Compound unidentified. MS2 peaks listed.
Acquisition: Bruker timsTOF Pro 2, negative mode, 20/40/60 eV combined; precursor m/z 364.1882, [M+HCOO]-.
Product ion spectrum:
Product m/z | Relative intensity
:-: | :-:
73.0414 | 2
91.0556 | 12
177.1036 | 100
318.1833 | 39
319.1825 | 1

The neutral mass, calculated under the [M+HCOO]- assumption, is 364.1882 - 44.9982 = 319.1900 Da.
Accurate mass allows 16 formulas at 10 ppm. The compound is C17H25N3O3 (+1.3 ppm, 7 rings plus double bonds).
Main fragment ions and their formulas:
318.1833 C17H24N3O3-, loss of formic acid from the adduct (CH2O2)
177.1036 C10H13N2O-, loss of C8H13NO4
91.0556 C7H7-, loss of C11H19N3O5
Explained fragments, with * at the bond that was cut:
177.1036 *NCC(=O)NCCc1ccccc1
91.0556 *Cc1ccccc1
Best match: CC(NC(=O)NCC(=O)NCCc1ccccc1)C1CCCO1 [C17H25N3O3]
